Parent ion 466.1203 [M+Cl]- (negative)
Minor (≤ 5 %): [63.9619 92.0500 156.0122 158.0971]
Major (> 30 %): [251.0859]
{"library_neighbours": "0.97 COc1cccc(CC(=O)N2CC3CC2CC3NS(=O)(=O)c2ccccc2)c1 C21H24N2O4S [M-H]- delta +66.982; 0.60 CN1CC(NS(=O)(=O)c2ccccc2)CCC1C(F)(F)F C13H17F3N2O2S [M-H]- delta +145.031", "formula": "C21H25N3O5S", "smiles": "COc1cc(NC(=O)N2CC3CC2CC3NS(=O)(=O)c2ccccc2)cc(OC)c1", "instrument": "Orbitrap ID-X", "collision_energy": "NCE 60"}
